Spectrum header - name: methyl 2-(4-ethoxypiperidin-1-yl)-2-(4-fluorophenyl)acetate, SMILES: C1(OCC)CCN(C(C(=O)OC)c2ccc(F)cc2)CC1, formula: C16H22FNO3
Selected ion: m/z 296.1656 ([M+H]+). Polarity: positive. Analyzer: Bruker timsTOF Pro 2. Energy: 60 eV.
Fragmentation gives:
75.023 2
83.029 4
91.054 14
95.029 22
96.037 9
109.045 100
111.061 9
123.025 36
139.056 58
